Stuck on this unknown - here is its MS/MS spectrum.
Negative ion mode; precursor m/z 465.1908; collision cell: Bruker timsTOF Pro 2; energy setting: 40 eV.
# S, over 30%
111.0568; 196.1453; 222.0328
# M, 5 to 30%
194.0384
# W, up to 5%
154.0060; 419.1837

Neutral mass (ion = [M+HCOO]-): 465.1908 - 44.9982 = 420.1926 Da.
formula_candidates=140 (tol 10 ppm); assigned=C21H29ClN4O3; error=-0.5 ppm; rdbe=9
Identify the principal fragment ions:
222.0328 C11H9ClNO2-, loss of C11H21N3O3
196.1453 C10H18N3O-, loss of C12H12ClNO4
194.0384 C10H9ClNO-, loss of C12H21N3O4
111.0568 C5H7N2O-, loss of C17H23ClN2O4
Final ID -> O=C(NCCCC(=O)N1CCN(C(=O)N2CCCCC2)CC1)c1ccc(Cl)cc1 | C21H29ClN4O3
